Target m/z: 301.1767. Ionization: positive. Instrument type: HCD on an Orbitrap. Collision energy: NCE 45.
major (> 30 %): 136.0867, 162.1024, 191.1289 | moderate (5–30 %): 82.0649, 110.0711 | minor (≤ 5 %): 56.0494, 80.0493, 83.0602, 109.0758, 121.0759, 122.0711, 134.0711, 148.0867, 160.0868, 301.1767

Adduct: [M+H]+
So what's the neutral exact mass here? 300.1699
Formula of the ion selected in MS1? C15H21N6O+
Formula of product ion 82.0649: C5H8N+
For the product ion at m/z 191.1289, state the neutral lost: C5H6N2O
Q: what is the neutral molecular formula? C15H20N6O
Degree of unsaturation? 9
What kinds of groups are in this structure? tertiary amine, piperazine, pyrimidine
Structural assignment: Cc1cc(N2CCN(Cc3nnc(C4CC4)o3)CC2)ncn1
